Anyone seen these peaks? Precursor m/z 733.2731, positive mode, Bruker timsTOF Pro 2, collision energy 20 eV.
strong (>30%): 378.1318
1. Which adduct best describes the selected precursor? [2M+Na]+
2. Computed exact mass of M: 355.1420
3. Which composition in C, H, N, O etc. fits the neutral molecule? C20H21NO5
4. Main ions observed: 378.1318 C20H21NNaO5+
5. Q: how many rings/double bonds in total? 11
